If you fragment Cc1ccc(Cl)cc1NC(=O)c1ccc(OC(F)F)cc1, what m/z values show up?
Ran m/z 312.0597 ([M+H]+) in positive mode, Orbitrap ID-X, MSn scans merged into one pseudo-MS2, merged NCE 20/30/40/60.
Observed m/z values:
121.0282=1.00 C7H5O2+;171.0251=0.80 C8H5F2O2+;65.0385=0.45 C5H5+;312.0600=0.41 C15H13ClF2NO2+;111.0439=0.13;93.0334=0.04 C6H5O+;75.0228=0.03 C6H3+
